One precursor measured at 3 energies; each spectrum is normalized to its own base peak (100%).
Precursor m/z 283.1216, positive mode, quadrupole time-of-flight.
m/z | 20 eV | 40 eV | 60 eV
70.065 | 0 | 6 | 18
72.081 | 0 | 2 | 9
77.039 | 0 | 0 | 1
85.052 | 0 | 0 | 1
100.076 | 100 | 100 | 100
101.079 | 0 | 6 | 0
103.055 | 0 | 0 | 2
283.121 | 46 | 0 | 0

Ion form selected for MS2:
[M+H]+
Assign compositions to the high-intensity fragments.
100.076 C5H10NO+, 70.065 C4H8N+
Suggest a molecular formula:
C14H19ClN2O2
Write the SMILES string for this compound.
O=C(CN1CCOCC1)NCCc1ccc(Cl)cc1
